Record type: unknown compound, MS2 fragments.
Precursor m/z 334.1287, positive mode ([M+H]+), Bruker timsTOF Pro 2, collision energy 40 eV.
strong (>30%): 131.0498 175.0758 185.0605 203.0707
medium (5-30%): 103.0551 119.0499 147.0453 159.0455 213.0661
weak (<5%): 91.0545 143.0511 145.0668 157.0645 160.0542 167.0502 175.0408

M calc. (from [M+H]+): 334.1287 - 1.0073 = 333.1214 Da
Accurate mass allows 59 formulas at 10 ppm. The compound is C17H19NO6 (+0.6 ppm, 9 rings plus double bonds).
Candidate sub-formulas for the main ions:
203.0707 C12H11O3+, loss of C5H9NO3
185.0605 C12H9O2+, loss of C5H11NO4
175.0758 C11H11O2+, loss of C6H9NO4
131.0498 C9H7O+, loss of C8H13NO5
119.0499 C8H7O+, loss of C9H13NO5
Substructure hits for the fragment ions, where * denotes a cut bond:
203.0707 *C(=O)C1CC1c1ccc2c(c1)OCCO2
175.0758 *C1CC1c1ccc2c(c1)OCCO2
The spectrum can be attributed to 4-[2-(2,3-dihydro-1,4-benzodioxin-6-yl)cyclopropanecarbonyl]morpholine-2-carboxylic acid, C17H19NO6, O=C(O)C1CN(C(=O)C2CC2c2ccc3c(c2)OCCO3)CCO1.
